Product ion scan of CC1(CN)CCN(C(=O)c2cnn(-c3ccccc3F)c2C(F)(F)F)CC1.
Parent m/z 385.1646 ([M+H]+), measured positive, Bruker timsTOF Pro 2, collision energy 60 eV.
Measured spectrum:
Peak m/z, Abundance, ion
257.0340, 100, C11H5F4N2O+
202.0282, 44, 
148.0208, 38, 
237.0276, 38, C11H4F3N2O+
209.0327, 35, 
134.0406, 33, 
229.0389, 31, C10H5F4N2+
187.0310, 26, C10H4FN2O+
160.0437, 23, 
190.0285, 15, 
182.0220, 13, 
189.0261, 12, C10H3F2N2+
214.0357, 11, C9H5F3N2O+
152.0319, 10, 
171.0360, 9, 
95.0296, 9, C6H4F+
163.0310, 9, 
120.0250, 9, 
151.0359, 8, 
132.0248, 8, 
CCS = 183.7
